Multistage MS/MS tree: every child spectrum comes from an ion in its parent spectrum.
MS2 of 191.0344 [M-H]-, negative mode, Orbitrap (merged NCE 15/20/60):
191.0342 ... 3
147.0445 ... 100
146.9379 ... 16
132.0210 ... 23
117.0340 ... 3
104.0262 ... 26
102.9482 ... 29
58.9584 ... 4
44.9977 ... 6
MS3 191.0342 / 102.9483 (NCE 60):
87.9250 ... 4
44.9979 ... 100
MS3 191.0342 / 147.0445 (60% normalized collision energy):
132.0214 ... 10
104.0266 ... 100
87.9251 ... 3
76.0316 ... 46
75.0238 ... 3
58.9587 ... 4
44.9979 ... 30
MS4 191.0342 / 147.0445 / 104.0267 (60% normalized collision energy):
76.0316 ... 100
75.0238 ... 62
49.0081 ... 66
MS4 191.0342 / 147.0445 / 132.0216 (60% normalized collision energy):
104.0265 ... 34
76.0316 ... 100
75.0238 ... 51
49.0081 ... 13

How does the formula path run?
C10H7O4-, minus CO2 gives C9H7O2-, minus C2H3O gives C7H4O-
C10H7O4-, minus CO2 gives C9H7O2-, minus CH3 gives C8H4O2-
1. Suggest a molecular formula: C10H8O4
2. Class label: Benzofurans
3. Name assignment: 7-Methoxybenzofuran-2-carboxylic acid
4. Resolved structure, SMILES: COc1cccc2cc(C(=O)O)oc12
